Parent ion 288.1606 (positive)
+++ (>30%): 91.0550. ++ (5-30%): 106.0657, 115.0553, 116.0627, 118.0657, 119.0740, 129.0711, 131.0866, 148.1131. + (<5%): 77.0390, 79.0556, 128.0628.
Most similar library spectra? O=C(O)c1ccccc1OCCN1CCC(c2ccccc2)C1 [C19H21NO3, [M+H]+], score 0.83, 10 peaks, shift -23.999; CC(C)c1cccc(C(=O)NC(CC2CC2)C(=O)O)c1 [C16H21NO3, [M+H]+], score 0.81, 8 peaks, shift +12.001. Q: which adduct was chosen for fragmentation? [M+H]+. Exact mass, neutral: 287.1521. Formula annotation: C17H21NO3. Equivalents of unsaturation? 8. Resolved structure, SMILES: C1C=CCC1C(=O)NCC(CC)(C(=O)O)c1ccccc1. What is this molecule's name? 2-{[(cyclopent-3-en-1-yl)formamido]methyl}-2-phenylbutanoic acid. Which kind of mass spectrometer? Bruker timsTOF Pro 2. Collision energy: 60 eV. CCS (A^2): 162.8.
